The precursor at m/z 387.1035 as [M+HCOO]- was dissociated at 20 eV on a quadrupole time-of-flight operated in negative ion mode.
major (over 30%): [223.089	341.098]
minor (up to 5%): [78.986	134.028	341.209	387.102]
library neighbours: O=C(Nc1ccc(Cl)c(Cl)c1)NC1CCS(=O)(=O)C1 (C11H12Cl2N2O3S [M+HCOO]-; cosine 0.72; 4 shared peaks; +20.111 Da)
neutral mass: 342.1050
formula: C15H19FN2O4S
fragments: 341.098 C15H18FN2O4S-, 223.089 C11H12FN2O2-
name: 3-(1,1-dioxo-1lambda6-thiolan-3-yl)-1-(7-fluoro-2,3,4,5-tetrahydro-1-benzoxepin-5-yl)urea
smiles: O=C(NC1CCS(=O)(=O)C1)NC1CCCOc2ccc(F)cc21
